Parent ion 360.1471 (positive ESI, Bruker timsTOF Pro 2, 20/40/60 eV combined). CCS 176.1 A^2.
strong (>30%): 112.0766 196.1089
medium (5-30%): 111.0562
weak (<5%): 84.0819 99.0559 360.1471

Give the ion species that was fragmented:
[M+H]+
Chemical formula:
C17H18FN5O3
Q: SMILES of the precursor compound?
Cc1nnc(C2CN(Cc3nc(-c4ccccc4F)no3)CC(C)O2)o1
